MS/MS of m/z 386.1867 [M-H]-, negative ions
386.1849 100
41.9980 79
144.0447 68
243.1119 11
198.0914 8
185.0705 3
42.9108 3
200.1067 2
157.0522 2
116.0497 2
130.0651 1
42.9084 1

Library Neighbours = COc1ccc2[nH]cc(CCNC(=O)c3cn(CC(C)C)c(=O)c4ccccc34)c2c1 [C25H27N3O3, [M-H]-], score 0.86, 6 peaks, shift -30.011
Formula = C24H25N3O2
Fragments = 243.1119 C14H15N2O2-, 198.0914 C13H12NO-, 185.0705 C11H9N2O-, 144.0447 C9H6NO-, 41.9980 CNO-
Class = Isoquinolines and derivatives / Isoquinolones and derivatives
Smiles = CC(C)Cn1cc(C(=O)NCCc2c[nH]c3ccccc23)c2ccccc2c1=O
Instrument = Orbitrap ID-X, MSn scans merged into one pseudo-MS2
Collision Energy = merged NCE 20/40/45/60
